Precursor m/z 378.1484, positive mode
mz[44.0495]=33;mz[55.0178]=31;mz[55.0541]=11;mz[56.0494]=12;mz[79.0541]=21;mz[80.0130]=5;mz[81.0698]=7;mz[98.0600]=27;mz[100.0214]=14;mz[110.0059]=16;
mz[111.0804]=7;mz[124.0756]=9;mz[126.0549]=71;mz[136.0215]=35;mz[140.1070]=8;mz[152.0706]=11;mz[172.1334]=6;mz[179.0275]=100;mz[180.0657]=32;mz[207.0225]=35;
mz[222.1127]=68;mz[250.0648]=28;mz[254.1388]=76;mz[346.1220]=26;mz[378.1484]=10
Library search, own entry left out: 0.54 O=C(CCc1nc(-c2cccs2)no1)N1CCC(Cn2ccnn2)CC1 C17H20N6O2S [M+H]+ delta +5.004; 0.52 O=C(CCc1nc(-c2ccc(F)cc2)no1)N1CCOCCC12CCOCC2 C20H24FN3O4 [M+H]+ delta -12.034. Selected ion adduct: [M+H]+. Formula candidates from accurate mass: C18H23N3O4S (+0.5 ppm), C21H20ClN5 (+1.1 ppm), C10H27N5O6S2 (+2.2 ppm); 51 CHNOPSFCl formulas within 5 ppm. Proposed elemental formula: C18H23N3O4S. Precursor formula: C18H24N3O4S+. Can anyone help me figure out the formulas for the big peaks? 207.0225 C9H7N2O2S+; 179.0275 C8H7N2OS+; 126.0549 C6H8NO2+. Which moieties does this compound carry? amide, methoxy, morpholine, thiophene. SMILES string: COC1CCC2OCCN(C(=O)CCc3nc(-c4cccs4)no3)C2C1. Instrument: Orbitrap ID-X, MSn scans merged into one pseudo-MS2. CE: NCE 20/30/40/60 merged.
